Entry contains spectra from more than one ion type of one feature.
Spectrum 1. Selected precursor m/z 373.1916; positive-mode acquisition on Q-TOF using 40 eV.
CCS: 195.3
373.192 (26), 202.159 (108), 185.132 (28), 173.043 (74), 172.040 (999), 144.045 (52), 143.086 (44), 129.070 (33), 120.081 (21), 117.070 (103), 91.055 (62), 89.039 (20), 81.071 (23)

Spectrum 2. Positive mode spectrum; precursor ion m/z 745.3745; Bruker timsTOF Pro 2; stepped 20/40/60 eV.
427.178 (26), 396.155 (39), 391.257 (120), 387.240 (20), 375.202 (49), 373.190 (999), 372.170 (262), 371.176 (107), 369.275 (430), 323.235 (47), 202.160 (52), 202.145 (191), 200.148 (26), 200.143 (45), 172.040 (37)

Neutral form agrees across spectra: 372.1843 from 373.1916 as [M+H]+; 372.1836 from 745.3745 as [2M+H]+.
formula	C24H24N2O2
fragments	from the [2M+H]+ precursor, 373.190 C24H25N2O2+, 371.176 C24H23N2O2+, 202.160 C14H20N+, 200.143 C14H18N+, 172.040 C10H6NO2+
smiles	O=C(c1c[nH]c(=O)c2ccccc12)N1CC(c2ccccc2)C2CCCCC21
